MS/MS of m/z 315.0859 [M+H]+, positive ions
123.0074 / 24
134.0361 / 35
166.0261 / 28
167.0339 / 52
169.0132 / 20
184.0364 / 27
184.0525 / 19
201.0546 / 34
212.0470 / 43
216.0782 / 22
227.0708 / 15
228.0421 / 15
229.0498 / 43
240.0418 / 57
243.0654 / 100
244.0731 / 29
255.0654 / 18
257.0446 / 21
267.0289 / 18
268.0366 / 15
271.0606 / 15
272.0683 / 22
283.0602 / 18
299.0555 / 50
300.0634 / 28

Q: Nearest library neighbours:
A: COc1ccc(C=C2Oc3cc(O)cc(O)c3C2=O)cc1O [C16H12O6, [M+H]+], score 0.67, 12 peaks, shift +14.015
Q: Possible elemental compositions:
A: C13H18F4S2 (+0.1 ppm), C17H14O6 (-1.3 ppm), C18H18OS2 (-4.1 ppm), C12H17F3O4S (-4.3 ppm), C8H13F3N6O2S (+4.3 ppm); 34 CHNOPSFCl formulas within 5 ppm
Q: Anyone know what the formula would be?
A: C17H14O6
Q: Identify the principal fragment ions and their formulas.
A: 300.0634 C16H12O6+; 299.0555 C16H11O6+; 243.0654 C14H11O4+; 240.0418 C14H8O4+; 134.0361 C8H6O2+
Q: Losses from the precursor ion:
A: CH3 (a methyl radical) to 300.0634
Q: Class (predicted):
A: Isoflavonoids / O-methylated isoflavonoids
Q: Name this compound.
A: Odoratin
Q: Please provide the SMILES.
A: COc1ccc(-c2coc3cc(O)c(OC)cc3c2=O)cc1O
Q: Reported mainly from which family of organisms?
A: Fabaceae
Q: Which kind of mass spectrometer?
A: Orbitrap ID-X
Q: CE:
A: NCE 60
